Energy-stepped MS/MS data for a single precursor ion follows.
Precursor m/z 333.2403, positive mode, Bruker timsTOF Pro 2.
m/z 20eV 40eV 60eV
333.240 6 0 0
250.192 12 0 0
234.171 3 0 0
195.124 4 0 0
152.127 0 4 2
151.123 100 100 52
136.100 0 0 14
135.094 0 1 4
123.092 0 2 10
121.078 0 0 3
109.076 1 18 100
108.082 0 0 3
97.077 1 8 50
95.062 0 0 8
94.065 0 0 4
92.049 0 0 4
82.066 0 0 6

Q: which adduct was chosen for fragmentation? [M+H]+. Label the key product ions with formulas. 250.192 C14H24N3O+; 151.123 C9H15N2+; 136.100 C8H12N2+; 123.092 C7H11N2+; 97.077 C5H9N2+. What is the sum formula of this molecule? C17H28N6O. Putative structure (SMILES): COC1CC(c2nncn2C)N(Cc2cn(C)nc2C(C)(C)C)C1.
